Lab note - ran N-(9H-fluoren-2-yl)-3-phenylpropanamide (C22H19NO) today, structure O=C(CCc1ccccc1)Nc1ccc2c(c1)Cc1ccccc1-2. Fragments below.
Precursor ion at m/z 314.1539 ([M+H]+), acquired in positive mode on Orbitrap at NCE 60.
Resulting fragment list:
strong (>30%): 91.054 105.069 165.070 182.096
medium (5-30%): 79.054 167.073 179.085 180.080 181.088
weak (<5%): 95.049 103.054 183.080
